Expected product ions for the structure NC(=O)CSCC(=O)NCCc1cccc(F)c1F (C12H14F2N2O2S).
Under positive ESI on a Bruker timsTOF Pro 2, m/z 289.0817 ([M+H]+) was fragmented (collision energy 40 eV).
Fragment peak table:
101.039 (5), 104.017 (6), 121.045 (7), 141.052 (100), 156.063 (6), 170.078 (54)
